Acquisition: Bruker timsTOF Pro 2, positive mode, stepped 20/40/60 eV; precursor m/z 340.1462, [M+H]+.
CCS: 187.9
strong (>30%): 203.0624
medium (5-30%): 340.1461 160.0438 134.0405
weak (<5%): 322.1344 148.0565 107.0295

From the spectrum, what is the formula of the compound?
C19H18FN3O2
Neutral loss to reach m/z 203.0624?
C8H11NO
Can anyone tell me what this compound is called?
N-(4-ethoxyphenyl)-1-(4-fluorophenyl)-5-methyl-1H-pyrazole-3-carboxamide
SMILES:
CCOc1ccc(NC(=O)c2cc(C)n(-c3ccc(F)cc3)n2)cc1
